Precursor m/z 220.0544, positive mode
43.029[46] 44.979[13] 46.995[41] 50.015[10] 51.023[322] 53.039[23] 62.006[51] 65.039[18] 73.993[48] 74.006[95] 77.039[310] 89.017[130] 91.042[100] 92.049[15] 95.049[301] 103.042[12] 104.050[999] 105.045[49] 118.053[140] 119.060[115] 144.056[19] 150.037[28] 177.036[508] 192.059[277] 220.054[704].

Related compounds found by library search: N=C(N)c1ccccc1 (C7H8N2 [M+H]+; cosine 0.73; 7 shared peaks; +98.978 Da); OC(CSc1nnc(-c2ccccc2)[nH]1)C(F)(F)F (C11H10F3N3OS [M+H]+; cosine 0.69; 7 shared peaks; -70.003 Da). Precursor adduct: [M+H]+. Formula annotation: C10H9N3OS. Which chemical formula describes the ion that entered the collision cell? C10H10N3OS+. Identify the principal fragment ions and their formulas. 192.059 C9H10N3S+; 77.039 C6H5+; 46.995 CH3S+. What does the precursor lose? CO (carbon monoxide) to 192.059. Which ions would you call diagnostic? 77.039 = phenyl. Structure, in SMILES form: CSc1nc(=O)c(-c2ccccc2)n[nH]1. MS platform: Orbitrap ID-X, MSn scans merged into one pseudo-MS2. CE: stepped or merged NCE 20/30/40/45/60.
